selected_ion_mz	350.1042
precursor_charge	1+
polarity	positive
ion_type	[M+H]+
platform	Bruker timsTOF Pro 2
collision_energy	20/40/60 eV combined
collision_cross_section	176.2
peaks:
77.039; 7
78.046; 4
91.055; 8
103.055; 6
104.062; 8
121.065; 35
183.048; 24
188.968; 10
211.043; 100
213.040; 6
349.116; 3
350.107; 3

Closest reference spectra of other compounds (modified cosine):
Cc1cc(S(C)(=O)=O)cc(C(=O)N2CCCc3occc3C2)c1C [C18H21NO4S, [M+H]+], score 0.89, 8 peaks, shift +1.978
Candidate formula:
C15H18F3NO3S
What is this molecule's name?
N-cyclopropyl-5-methanesulfonyl-2,3-dimethyl-N-(2,2,2-trifluoroethyl)benzamide
Canonical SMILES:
N(CC(F)(F)F)(C(=O)c1cc(S(C)(=O)=O)cc(C)c1C)C1CC1
